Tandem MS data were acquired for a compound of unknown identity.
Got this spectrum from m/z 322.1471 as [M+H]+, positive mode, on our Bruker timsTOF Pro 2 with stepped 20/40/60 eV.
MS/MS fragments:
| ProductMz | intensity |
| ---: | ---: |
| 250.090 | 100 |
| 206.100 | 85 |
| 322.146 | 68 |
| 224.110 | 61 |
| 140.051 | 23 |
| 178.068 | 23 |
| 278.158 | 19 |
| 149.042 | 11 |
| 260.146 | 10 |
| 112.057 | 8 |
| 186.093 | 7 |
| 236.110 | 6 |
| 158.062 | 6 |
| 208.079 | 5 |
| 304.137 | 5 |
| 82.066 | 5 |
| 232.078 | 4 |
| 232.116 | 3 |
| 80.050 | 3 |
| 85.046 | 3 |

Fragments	278.158 C13H22F2NO3+; 260.146 C13H20F2NO2+; 250.090 C10H14F2NO4+; 236.110 C10H16F2NO3+; 224.110 C9H16F2NO3+; 206.100 C9H14F2NO2+; 178.068 C7H10F2NO2+; 149.042 C6H7F2O2+
Formula	C14H21F2NO5
Smiles	CCOC(=O)C(F)(F)C1(O)CCN(C(=O)OCC2CC2)CC1
